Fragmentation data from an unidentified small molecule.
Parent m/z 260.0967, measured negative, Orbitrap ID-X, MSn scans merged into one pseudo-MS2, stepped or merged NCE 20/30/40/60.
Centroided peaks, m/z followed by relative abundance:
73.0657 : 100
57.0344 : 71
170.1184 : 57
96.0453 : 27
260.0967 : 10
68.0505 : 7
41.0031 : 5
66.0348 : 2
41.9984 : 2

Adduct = [M-H]-
Formula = C11H19NO4S
Smiles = OC(=O)C1N(C(=O)OC(C)(C)C)CSC1(C)C
